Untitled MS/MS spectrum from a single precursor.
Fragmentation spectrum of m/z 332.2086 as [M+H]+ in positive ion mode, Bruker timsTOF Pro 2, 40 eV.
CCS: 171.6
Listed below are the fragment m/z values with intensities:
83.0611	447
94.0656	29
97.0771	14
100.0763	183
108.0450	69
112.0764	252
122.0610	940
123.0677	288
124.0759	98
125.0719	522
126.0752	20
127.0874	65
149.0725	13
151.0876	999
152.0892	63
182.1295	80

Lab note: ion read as [M+H]+, so M = 332.2086 - 1.0073 = 331.2013 Da.
Tolerance 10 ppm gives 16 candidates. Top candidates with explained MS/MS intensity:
C17H25N5O2 +1.5 ppm, 98%
C14H26FN5O3 -1.9 ppm, 100%
C15H30N3O3P -3.5 ppm, 98%
C14H29N5O2S -8.7 ppm, 98%
Candidate C17H25N5O2 preferred (+1.5 ppm, RDBE 8); candidates such as C14H26FN5O3 achieve the same coverage only with more heteroatom kinds.
Explained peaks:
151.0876 C8H11N2O+, loss of C9H15N3O
125.0719 C6H9N2O+, loss of C11H17N3O
122.0610 C7H8NO+, loss of C10H18N4O
112.0764 C6H10NO+, loss of C11H16N4O
83.0611 C4H7N2+, loss of C13H19N3O2
Substructures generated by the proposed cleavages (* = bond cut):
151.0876 *CNCc1ccc(OC)nc1
122.0610 *Cc1ccc(OC)nc1
112.0764 *CC1OCCN(C)C1*
83.0611 *c1cncn1C
Identified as COc1ccc(CNCC2OCCN(C)C2c2cncn2C)cn1 (molecular formula C17H25N5O2).
